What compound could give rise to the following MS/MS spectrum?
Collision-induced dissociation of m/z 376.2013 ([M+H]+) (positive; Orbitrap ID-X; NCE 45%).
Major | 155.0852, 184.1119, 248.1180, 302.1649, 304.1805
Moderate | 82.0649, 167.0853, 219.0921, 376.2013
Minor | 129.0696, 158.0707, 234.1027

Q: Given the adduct [M+H]+, what is the neutral mass? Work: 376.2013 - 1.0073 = 375.1940 Da.
With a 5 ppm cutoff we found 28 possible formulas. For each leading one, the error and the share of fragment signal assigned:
C23H25N3O2 -1.7 ppm, 99%
C14H27FN7O2P -2.0 ppm, 77%
C16H22FN9O +2.4 ppm, 83%
C16H30F4NO2P -2.7 ppm, 67%
C10H24F3N9O3 -3.7 ppm, 98%
Selected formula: C23H25N3O2 (error -1.7 ppm, RDBE 13).
Major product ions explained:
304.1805 C20H22N3+, loss of C3H4O2
302.1649 C20H20N3+, loss of C3H6O2
234.1027 C15H12N3+, loss of C8H14O2
158.0707 C9H8N3+, loss of C14H18O2
155.0852 C12H11+, loss of C11H15N3O2
129.0696 C10H9+, loss of C13H17N3O2
82.0649 C5H8N+, loss of C18H18N2O2
Explained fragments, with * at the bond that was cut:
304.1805 *c1nc(N2CCC(Cc3ccccc3)CC2)c2ccccc2n1
302.1649 *c1nc(N2CCC(Cc3ccccc3)CC2)c2ccccc2n1
82.0649 *C1CCN(*)CC1
The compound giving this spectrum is ethyl 4-(4-benzylpiperidin-1-yl)quinazoline-2-carboxylate, C23H25N3O2, SMILES CCOC(=O)c1nc(N2CCC(Cc3ccccc3)CC2)c2ccccc2n1.
